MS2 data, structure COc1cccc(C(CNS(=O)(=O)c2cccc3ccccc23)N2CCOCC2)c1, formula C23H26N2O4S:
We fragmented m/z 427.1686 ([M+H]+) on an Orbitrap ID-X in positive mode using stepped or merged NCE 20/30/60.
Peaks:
88.0753 43 C4H10NO+
123.0800 10 C8H11O+
127.0542 6 C10H7+
134.0599 7 C8H8NO+
143.0490 7 C10H7O+
145.0646 70 C10H9O+
149.0832 48 C9H11NO+
155.0601 94
191.0158 49 C10H7O2S+
218.0269 21 C11H8NO2S+
340.0999 52 C19H18NO3S+
427.1684 100 C23H27N2O4S+
